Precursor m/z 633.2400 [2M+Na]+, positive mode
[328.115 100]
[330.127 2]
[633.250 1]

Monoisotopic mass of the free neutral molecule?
305.1263
Formula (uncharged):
C16H19NO5
Formula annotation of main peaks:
328.115 C16H19NNaO5+
Instrument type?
Bruker timsTOF Pro 2
Collision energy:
20/40/60 eV combined
Collision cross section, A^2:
252.0
